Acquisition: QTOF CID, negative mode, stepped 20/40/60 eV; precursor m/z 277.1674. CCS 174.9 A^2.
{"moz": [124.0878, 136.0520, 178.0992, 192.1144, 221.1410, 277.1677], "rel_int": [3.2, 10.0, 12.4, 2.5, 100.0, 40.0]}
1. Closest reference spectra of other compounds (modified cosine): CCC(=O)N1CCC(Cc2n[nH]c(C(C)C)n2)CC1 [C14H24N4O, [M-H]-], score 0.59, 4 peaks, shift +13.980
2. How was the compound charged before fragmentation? [M-H]-
3. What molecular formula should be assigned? C14H22N4O2
4. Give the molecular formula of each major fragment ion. 221.1410 C11H17N4O-, 178.0992 C9H12N3O-, 136.0520 C6H6N3O-, 124.0878 C6H10N3-
5. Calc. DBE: 6
6. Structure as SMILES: CCC(=O)N1CCC(C(=O)Nc2cn(C)nc2CC)C1
